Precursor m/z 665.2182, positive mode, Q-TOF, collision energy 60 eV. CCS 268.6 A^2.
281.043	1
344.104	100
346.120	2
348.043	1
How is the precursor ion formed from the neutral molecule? [2M+Na]+. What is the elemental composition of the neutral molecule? C15H19N3O3S.
